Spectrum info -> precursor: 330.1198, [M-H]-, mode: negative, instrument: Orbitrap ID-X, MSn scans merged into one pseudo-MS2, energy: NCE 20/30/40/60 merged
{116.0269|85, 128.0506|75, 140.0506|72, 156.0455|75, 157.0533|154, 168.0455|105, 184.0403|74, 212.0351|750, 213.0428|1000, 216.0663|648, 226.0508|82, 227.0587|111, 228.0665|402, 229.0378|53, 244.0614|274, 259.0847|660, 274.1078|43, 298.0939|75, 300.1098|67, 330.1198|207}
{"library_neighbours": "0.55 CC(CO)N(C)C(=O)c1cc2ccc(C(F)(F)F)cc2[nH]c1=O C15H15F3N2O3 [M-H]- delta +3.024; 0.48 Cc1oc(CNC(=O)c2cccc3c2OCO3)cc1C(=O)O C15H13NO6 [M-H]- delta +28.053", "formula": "C15H17N5O4", "rdbe": "10", "smiles": "COC(=O)C1=C(C)Nc2nnnn2C1c1ccc(OC)cc1OC"}
